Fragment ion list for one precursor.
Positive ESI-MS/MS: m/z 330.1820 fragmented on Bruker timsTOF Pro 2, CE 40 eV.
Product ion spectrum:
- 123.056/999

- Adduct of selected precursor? [M+H]+
- Monoisotopic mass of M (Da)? 329.1739
- Precursor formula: C18H24N3O3+
- MS2 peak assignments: 123.056 C6H7N2O+
- m/z 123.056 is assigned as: C6H7N2O+
- Suggest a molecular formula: C18H23N3O3
- Can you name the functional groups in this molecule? amide, benzene ring, pyrazole
- Annotation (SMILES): C1CC(COc2ccc(NC(=O)c3cc(C)n(C)n3)cc2)CCO1
